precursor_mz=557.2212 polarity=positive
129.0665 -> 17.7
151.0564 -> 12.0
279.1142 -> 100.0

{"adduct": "[2M+H]+", "formula": "C14H15FN2O3", "precursor_ion": "C28H31F2N4O6+", "smiles": "N1C(=O)CCC1C(=O)NC1CCOc2c(F)cccc21", "name": "(2R)-N-(8-fluoro-3,4-dihydro-2H-1-benzopyran-4-yl)-5-oxopyrrolidine-2-carboxamide", "instrument": "Bruker timsTOF Pro 2", "collision_energy": "20 eV", "ccs": "221.7"}
